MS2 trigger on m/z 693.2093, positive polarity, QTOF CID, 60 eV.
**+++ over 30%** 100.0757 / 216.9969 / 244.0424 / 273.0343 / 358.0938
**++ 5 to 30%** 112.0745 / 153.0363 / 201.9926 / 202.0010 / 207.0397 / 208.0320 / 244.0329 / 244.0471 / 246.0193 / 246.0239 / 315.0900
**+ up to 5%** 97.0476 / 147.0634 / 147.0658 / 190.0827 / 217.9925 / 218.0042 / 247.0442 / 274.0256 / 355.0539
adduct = [2M+H]+
formula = C14H19FN2O5S
fragments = 216.9969 C8H6FO4S+; 112.0745 C6H10NO+; 100.0757 C5H10NO+
smiles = COC(=O)c1ccc(F)cc1S(=O)(=O)N(C)CC(=O)NC(C)C
